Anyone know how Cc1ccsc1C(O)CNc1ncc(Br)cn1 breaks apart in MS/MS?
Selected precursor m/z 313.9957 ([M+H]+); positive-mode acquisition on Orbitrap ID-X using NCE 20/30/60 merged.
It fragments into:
# tall
295.9853 [C11H11BrN3S+]
# medium
44.9791,79.0538,97.0103 [C5H5S+],111.0260 [C6H7S+],123.0259 [C7H7S+],185.9660 [C5H5BrN3+]
# short
113.0416 [C6H9S+]
